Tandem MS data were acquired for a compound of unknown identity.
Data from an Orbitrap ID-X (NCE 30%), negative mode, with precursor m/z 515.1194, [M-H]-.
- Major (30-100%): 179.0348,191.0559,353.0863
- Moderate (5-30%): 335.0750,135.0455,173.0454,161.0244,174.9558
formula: C25H24O12
groups: carboxylic acid; ester; phenol; alcohol; benzene ring
name: Cynarin
smiles: Oc1ccc(C=CC(=O)OC2CC(OC(=O)C=Cc3ccc(O)c(O)c3)(C(=O)O)CC(O)C2O)cc1O
main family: Asteraceae
